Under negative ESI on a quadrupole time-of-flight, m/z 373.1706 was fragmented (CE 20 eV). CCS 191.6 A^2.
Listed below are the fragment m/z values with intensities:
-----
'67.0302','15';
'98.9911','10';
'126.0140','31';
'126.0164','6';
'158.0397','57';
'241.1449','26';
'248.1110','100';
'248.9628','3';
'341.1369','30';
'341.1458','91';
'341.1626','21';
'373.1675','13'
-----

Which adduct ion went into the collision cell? [M-H]-
Which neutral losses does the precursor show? CH4O (methanol) to 341.1458
Neutral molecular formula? C19H26N4O2S
Functional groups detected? amide; methoxy; thioether; benzene ring
Structure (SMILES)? COCCn1cnnc1SCC(=O)NC(C)c1ccc2c(c1)CCCC2
